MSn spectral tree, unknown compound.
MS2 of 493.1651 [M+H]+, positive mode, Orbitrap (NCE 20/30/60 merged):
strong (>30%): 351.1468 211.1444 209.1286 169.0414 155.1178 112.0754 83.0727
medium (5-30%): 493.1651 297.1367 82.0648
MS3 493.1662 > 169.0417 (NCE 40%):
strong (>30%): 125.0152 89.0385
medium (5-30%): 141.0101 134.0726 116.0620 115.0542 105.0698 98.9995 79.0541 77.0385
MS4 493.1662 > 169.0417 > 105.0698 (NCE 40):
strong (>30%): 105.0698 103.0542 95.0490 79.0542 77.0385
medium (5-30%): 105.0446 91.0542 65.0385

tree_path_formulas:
C25H31Cl2N2O4+ -(C16H21ClN2O3)-> C9H10ClO+ -(CHClO)-> C8H9+
Molecular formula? C25H30Cl2N2O4. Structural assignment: Cc1cc(Cl)ccc1OC(C)C(=O)N1CCCN(C(=O)C(C)Oc2ccc(Cl)cc2C)CC1. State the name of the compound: 1,4-bis[2-(4-chloro-2-methylphenoxy)propanoyl]-1,4-diazepane.
